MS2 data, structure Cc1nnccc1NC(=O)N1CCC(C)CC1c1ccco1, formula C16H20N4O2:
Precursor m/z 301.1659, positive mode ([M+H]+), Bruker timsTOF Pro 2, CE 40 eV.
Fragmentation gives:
big peaks (30-100%): m/z 81.0343 [C5H5O+]	136.0511 [C6H6N3O+]
mid-size peaks (5-30%): m/z 110.0719 [C5H8N3+]	93.0702 [C7H9+]	149.0600 [C9H9O2+]	96.0811 [C6H10N+]	164.1079 [C10H14NO+]	91.0549 [C7H7+]	192.1028 [C11H14NO2+]	79.0549 [C6H7+]	122.0605 [C7H8NO+]	121.0654 [C8H9O+]
Collision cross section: 172.7
